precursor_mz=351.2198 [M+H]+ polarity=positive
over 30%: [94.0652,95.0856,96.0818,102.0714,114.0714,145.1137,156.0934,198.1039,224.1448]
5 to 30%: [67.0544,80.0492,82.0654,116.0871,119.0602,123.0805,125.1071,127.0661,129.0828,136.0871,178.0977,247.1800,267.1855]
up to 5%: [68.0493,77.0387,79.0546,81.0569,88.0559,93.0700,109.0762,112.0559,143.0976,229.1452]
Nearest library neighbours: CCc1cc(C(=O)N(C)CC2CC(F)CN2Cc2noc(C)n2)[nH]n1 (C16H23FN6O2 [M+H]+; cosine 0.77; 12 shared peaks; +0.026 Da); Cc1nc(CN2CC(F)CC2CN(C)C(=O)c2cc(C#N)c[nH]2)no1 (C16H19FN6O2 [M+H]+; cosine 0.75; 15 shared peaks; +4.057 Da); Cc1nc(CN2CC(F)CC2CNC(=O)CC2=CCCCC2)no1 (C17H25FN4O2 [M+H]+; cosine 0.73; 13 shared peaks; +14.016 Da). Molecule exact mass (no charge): 350.2118. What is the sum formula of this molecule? C18H27FN4O2. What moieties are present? amide; tertiary amine; pyrrolidine. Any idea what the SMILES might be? Cc1nc(CN2CC(F)CC2CN(C)C(=O)CC2=CCCCC2)no1. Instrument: Bruker timsTOF Pro 2. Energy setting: 40 eV. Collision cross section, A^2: 184.5.
